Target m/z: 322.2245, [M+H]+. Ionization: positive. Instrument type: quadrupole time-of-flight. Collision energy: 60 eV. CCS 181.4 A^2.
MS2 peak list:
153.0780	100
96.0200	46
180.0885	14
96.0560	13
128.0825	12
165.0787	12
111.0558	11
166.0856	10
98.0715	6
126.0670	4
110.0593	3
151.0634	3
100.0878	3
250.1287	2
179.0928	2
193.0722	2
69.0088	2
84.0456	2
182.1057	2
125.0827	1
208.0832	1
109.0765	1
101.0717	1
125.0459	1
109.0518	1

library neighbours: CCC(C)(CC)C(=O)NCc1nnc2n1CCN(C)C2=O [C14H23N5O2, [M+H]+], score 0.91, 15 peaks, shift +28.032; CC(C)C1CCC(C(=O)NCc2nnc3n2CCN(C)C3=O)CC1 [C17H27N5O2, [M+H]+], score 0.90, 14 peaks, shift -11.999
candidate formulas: C16H27N5O2 (+2.3 ppm), C14H32N3O3P (-2.8 ppm), C14H26F3N5 (+9.9 ppm); 10 CHNOPSFCl formulas within 10 ppm
formula: C16H27N5O2
fragments: 180.0885 C7H10N5O+; 165.0787 C7H9N4O+; 153.0780 C6H9N4O+; 96.0560 C4H6N3+; 96.0200 C3H2N3O+
rdbe: 6
smiles: CCCCC(CC)CC(=O)NCc1nnc2n1CCN(C)C2=O
